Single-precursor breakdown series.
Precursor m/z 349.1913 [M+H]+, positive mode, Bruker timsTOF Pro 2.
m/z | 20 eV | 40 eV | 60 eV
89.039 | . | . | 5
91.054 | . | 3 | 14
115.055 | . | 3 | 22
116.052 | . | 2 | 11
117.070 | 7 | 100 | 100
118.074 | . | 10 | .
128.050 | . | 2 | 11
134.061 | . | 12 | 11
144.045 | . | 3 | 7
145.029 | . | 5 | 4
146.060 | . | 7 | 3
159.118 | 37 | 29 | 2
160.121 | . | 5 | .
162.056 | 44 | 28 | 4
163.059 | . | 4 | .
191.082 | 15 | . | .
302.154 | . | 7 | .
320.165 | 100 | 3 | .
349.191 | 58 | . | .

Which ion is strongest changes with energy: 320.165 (C21H22NO2+) at the low end, 117.070 (C9H9+) at the high end.
Label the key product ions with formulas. 320.165 C21H22NO2+; 191.082 C10H11N2O2+; 162.056 C9H8NO2+; 159.118 C12H15+; 134.061 C8H8NO+; 128.050 C9H6N+; 117.070 C9H9+; 115.055 C9H7+
Candidate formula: C22H24N2O2
Output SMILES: CC1(CNC(=O)C2CNC(=O)c3ccccc32)CCCc2ccccc21
